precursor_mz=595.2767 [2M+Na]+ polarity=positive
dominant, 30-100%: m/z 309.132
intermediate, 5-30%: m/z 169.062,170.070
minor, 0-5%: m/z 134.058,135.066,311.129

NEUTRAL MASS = 286.1430
FORMULA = C15H18N4O2
PRECURSOR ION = C30H36N8NaO4+
FRAGMENTS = 309.132 C15H18N4NaO2+, 170.070 C8H9N3Na+
NAME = 3-[3-(3-ethylpyridin-2-yl)-1,2,4-oxadiazol-5-yl]-3-methylpiperidin-2-one
SMILES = CCc1cccnc1-c1noc(C2(C)CCCNC2=O)n1
INSTRUMENT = Bruker timsTOF Pro 2
COLLISION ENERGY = 60 eV
CCS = 237.0
